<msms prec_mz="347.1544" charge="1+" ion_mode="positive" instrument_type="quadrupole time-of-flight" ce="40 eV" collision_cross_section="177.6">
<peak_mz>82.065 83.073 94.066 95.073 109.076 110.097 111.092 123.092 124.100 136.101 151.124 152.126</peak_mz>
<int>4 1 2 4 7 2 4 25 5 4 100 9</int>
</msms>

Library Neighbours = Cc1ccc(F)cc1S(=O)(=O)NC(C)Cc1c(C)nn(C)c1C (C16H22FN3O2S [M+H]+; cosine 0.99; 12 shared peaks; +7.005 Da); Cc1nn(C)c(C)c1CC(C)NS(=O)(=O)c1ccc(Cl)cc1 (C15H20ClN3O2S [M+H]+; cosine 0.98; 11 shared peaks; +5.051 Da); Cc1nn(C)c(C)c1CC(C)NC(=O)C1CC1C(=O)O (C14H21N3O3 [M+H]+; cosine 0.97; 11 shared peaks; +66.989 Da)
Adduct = [M+H]+
Candidate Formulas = C17H22N4O2S (+2.2 ppm), C22H19FN2O (-2.9 ppm), C11H24F2N4O4S (-4.4 ppm), C14H20F2N4O4 (+5.4 ppm), C10H27N4O5PS (+9.1 ppm); 68 CHNOPSFCl formulas within 10 ppm
Formula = C17H22N4O2S
Fragments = 151.124 C9H15N2+, 136.101 C8H12N2+, 124.100 C7H12N2+, 123.092 C7H11N2+, 109.076 C6H9N2+
Smiles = Cc1ccc(C#N)cc1S(=O)(=O)NC(C)Cc1c(C)nn(C)c1C
